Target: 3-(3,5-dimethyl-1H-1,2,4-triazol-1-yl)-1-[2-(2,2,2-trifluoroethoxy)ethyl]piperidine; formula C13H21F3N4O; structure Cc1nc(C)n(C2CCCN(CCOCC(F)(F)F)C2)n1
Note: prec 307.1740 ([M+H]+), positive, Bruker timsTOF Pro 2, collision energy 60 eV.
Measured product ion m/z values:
67.0416	3	C4H5N+
69.0575	4	C4H7N+
81.0149	7	C2H3F2O+
82.0648	23	C5H8N+
83.0102	35	C2H2F3+
83.0724	8	C5H9N+
84.0809	40	C5H10N+
94.0653	4	C6H8N+
96.0805	11	C6H10N+
97.0888	10	C6H11N+
108.0817	3
110.0968	18	C7H12N+
113.0219	3	C3H4F3O+
127.0374	100	C4H6F3O+
156.0640	10	C5H9F3NO+
182.0793	41	C7H11F3NO+
210.1105	20	C9H15F3NO+
Ion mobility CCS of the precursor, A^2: 162.9
